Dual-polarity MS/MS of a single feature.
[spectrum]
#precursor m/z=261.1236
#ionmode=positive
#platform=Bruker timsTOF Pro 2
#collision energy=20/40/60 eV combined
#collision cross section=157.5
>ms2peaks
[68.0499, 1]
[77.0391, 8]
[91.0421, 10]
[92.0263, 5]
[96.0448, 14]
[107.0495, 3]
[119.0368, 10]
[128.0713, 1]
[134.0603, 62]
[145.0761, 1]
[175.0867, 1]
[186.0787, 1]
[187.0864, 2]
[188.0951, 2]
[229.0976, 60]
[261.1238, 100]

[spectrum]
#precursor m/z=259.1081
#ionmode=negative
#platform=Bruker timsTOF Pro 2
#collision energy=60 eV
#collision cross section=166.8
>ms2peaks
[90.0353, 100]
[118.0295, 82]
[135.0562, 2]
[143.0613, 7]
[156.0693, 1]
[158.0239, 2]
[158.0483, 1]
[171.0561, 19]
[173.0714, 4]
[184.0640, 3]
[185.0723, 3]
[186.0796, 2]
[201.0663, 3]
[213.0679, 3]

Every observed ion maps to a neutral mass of 260.1163 from 261.1236 as [M+H]+, 260.1154 from 259.1081 as [M-H]-.
Question: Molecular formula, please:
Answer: C14H16N2O3
Question: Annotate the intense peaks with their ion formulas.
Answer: from the [M+H]+ precursor, 229.0976 C13H13N2O2+; 107.0495 C7H7O+; 92.0263 C6H4O+; 77.0391 C6H5+
Question: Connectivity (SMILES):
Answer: COCCc1cc(=O)[nH]c(-c2cccc(OC)c2)n1
Question: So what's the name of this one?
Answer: 6-(2-methoxyethyl)-2-(3-methoxyphenyl)-3,4-dihydropyrimidin-4-one
